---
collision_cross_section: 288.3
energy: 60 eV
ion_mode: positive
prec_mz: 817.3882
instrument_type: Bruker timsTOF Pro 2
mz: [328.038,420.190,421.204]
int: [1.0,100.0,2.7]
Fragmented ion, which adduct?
[2M+Na]+
Monoisotopic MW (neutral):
397.2002
State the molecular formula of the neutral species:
C22H27N3O4
Assign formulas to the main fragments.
420.190 C22H27N3NaO4+
